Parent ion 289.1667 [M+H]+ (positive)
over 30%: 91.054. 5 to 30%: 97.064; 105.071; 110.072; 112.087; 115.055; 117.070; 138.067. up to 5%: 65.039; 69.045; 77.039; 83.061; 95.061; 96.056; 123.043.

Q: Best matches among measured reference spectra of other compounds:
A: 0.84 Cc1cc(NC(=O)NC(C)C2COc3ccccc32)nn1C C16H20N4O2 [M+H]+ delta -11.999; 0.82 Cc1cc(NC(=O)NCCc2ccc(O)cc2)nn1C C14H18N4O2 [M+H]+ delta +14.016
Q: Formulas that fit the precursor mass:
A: C10H23F3N4S (-0.4 ppm), C7H22ClFN8O (+1.8 ppm), C15H20N4O2 (+2.8 ppm), C14H25ClN2O2 (-3.6 ppm), C14H24O6 (+7.4 ppm); 16 CHNOPSFCl formulas within 10 ppm
Q: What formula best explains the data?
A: C15H20N4O2
Q: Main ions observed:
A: 138.067 C6H8N3O+, 117.070 C9H9+, 115.055 C9H7+, 110.072 C5H8N3+, 91.054 C7H7+
Q: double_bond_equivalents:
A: 8
Q: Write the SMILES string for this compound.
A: Cc1cc(NC(=O)NC(CO)Cc2ccccc2)nn1C
Q: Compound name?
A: 3-(1,5-dimethyl-1H-pyrazol-3-yl)-1-[(2R)-1-hydroxy-3-phenylpropan-2-yl]urea
Q: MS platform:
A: Bruker timsTOF Pro 2
Q: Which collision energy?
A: 60 eV
Q: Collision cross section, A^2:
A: 170.4
